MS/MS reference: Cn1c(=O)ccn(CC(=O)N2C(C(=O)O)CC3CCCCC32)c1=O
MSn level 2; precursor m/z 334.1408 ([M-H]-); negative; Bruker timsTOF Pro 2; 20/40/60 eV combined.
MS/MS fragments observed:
334.141 : 100
125.035 : 75
168.103 : 45
233.130 : 29
290.150 : 14
108.009 : 8
248.141 : 6
139.051 : 4
247.146 : 4
CCS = 181.7
